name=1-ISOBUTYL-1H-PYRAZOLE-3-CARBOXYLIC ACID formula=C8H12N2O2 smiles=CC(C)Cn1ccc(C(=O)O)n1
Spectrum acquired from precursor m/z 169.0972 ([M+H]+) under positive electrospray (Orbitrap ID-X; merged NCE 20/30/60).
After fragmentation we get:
MZ: 41.0385 | rel: 5; MZ: 57.0697 | rel: 16; MZ: 95.0238 | rel: 59; MZ: 113.0344 | rel: 14; MZ: 123.0914 | rel: 15; MZ: 127.0500 | rel: 4; MZ: 151.0866 | rel: 24; MZ: 169.0972 | rel: 100
